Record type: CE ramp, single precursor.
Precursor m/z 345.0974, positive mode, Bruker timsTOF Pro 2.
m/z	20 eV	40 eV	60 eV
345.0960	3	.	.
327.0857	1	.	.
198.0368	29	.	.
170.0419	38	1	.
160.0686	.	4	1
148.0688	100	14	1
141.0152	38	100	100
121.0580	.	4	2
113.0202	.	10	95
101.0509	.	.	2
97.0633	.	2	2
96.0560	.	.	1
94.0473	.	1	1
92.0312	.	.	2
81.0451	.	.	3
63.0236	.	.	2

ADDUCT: [M+H]+
FORMULA: C14H12F4N4O2
SMILES: O=C(CNC(=O)c1ccc(F)c(F)c1)Nc1cnn(CC(F)F)c1
